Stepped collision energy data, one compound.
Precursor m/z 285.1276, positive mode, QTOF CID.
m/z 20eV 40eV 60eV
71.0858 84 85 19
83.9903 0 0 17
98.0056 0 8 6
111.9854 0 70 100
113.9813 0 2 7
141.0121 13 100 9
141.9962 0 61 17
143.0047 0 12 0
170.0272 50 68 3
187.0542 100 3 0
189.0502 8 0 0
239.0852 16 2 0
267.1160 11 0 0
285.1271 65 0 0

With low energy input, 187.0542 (C7H11N2O2S+) is the prominent product ion; with high energy input, 111.9854 (C4H2NOS+) is.
Adduct: [M+H]+
What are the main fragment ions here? 267.1160 C13H19N2O2S+; 239.0852 C11H15N2O2S+; 187.0542 C7H11N2O2S+; 170.0272 C7H8NO2S+; 143.0047 C5H5NO2S+; 141.9962 C5H4NO2S+; 141.0121 C5H5N2OS+; 111.9854 C4H2NOS+
Which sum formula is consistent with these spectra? C13H20N2O3S
Annotation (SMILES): CCOC(=O)c1csc(CNC(=O)C(C)(C)CC)n1
